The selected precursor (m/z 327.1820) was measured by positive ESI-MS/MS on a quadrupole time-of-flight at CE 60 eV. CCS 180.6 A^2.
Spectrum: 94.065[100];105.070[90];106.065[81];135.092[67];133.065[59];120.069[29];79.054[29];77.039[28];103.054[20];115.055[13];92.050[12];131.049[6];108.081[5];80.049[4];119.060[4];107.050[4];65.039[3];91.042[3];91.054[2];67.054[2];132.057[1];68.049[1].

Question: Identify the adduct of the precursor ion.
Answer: [M+H]+
Question: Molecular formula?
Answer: C18H22N4O2
Question: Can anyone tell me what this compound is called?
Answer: 1-{[6-(dimethylamino)pyridin-2-yl]methyl}-3-(4-hydroxy-2,3-dihydro-1H-inden-1-yl)urea
Question: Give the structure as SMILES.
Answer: CN(C)c1cccc(CNC(=O)NC2CCc3c(O)cccc32)n1
